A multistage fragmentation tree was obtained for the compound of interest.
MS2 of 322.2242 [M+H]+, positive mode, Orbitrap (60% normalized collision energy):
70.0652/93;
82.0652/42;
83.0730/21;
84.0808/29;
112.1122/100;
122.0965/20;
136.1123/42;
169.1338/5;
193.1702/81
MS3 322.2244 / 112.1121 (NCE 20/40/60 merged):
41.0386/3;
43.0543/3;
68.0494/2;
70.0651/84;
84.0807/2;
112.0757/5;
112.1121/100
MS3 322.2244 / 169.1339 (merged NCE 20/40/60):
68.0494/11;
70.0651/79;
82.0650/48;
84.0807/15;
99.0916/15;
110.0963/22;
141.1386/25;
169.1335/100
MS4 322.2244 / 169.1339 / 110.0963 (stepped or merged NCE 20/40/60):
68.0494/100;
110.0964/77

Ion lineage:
C16H28N5O2+, minus C9H14N4O2 gives C7H14N+
C16H28N5O2+, minus C7H11N3O gives C9H17N2O+, minus C2H5NO gives C7H12N+
1. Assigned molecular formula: C16H27N5O2
2. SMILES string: CC(C)N1CCCC(N2CCCC(n3cc(CO)nn3)C2)C1=O
